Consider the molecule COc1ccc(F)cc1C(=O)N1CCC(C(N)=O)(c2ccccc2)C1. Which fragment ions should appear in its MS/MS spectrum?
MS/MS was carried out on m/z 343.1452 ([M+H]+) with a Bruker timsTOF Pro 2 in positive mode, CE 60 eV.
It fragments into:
74.016 : 4 | 75.023 : 12 (C6H3+) | 77.039 : 14 | 81.014 : 4 (C5H2F+) | 82.022 : 9 (C5H3F+) |
95.030 : 100 (C6H4F+) | 97.045 : 17 (C6H6F+) | 110.016 : 98 (C6H3FO+) | 123.036 : 4 | 125.040 : 5 (C7H6FO+) |
138.011 : 34 (C7H3FO2+) | 153.035 : 97 (C8H6FO2+)
Collision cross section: 177.8
